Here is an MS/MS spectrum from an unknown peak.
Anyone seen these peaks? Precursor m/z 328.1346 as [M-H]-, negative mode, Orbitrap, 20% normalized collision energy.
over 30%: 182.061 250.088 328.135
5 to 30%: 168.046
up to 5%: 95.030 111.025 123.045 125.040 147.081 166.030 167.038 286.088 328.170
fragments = 250.088 C16H12NO2-; 95.030 C6H4F-
formula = C19H20FNO3
rdbe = 10
smiles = COc1ccc(C(=O)NCC(O)(c2ccccc2)C2CC2)cc1F
